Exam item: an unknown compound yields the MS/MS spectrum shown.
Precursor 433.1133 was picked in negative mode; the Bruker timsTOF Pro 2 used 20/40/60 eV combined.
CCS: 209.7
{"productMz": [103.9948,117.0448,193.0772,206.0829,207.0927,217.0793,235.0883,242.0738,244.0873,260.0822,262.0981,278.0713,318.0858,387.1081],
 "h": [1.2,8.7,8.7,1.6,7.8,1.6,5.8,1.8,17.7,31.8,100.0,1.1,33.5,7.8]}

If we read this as [M+HCOO]-, the neutral should be 433.1133 - 44.9982 = 388.1151 Da.
Elemental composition C19H15F3N4O2 (+1.0 ppm, RDBE 13), picked from 155 formulas within 10 ppm.
Explained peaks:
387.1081 C19H14F3N4O2-, loss of formic acid from the adduct (CH2O2)
262.0981 C16H12N3O-, loss of C4H4F3NO3
260.0822 C16H10N3O-, loss of C4H6F3NO3
244.0873 C16H10N3-, loss of C4H6F3NO4
235.0883 C12H12FN2O2-, loss of C8H4F2N2O2
193.0772 C13H9N2-, loss of C7H7F3N2O4
117.0448 C7H5N2-, loss of C13H11F3N2O4
Compound: c12ccccc1n(-c1ccc(C(=O)N3CC(=O)N(CC(F)(F)F)C3)cc1)cn2; Formula: C19H15F3N4O2
